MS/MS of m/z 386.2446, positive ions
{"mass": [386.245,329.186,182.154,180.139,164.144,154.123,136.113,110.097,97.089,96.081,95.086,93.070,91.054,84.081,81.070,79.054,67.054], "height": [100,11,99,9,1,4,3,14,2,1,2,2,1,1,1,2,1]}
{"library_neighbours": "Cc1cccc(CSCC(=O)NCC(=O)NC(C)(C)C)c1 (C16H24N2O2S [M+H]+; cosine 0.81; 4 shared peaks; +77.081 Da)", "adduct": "[M+H]+", "candidate_formulas": "C22H31N3O3 (+2.0 ppm), C17H31F4N3O2 (+5.4 ppm), C15H36FN5OS2 (+7.2 ppm), C12H35N9OS2 (-8.5 ppm), C16H36FN3O4S (-9.7 ppm); 44 CHNOPSFCl formulas within 10 ppm", "formula": "C22H31N3O3", "fragments": "329.186 C19H25N2O3+; 182.154 C11H20NO+; 110.097 C7H12N+", "rdbe": "9", "smiles": "O=C(CN1CCCC(CC2CCOC2)C1)Nc1cccc(C(=O)NC2CC2)c1", "instrument": "Bruker timsTOF Pro 2", "collision_energy": "stepped 20/40/60 eV", "ccs": "201.2"}
